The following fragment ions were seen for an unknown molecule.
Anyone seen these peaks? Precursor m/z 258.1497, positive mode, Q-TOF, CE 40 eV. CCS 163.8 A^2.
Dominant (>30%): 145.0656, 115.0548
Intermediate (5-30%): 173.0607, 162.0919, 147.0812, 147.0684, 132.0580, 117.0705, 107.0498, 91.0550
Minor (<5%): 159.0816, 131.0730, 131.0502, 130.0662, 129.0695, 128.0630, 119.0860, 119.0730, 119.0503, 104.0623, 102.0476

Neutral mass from [M+H-NH3]+: 258.1497 + 16.0193 = 274.1690 Da.
9 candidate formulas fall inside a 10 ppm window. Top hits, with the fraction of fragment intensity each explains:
C16H22N2O2 +3.1 ppm, 100%
C11H23ClN6 +6.2 ppm, 58%
C9H19FN8O +8.7 ppm, 61%
The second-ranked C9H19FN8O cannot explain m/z 173.0607, whereas C16H22N2O2 assigns it as C11H9O2+.
The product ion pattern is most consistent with C16H22N2O2 (mass error +3.1 ppm, RDBE 7).
Fragment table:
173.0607 C11H9O2+, loss of C5H11N
162.0919 C10H12NO+, loss of C6H8O
147.0812 C10H11O+, loss of C6H9NO
147.0684 C9H9NO+, loss of C7H11O
145.0656 C10H9O+, loss of C6H11NO
132.0580 C9H8O+, loss of C7H12NO
117.0705 C9H9+, loss of C7H11NO2
115.0548 C9H7+, loss of C7H13NO2
91.0550 C7H7+, loss of C9H13NO2; benzyl/tropylium
Rough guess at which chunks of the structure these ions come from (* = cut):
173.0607 *C(=O)C1(*)CCc2c(OC)cccc21
162.0919 *C1(N)CCc2c(OC)cccc21
147.0812 *C1(*)CCc2c(OC)cccc21
147.0684 *Oc1cccc2c1CCC2(*)N
In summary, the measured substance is COc1cccc2c1CCC2(N)C(=O)NC1CC(C)C1, of composition C16H22N2O2.
